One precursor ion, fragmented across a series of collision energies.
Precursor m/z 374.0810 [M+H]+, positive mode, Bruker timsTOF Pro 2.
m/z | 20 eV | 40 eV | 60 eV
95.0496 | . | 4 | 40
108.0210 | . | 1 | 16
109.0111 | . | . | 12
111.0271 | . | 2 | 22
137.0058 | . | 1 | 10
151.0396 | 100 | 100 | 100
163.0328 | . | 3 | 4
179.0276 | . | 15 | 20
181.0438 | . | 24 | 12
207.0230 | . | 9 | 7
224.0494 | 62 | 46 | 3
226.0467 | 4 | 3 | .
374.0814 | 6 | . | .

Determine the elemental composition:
C17H15N3O5S
Putative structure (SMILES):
COc1ccc(C(=O)Nc2nc(-c3cc(C(N)=O)oc3C)cs2)c(O)c1
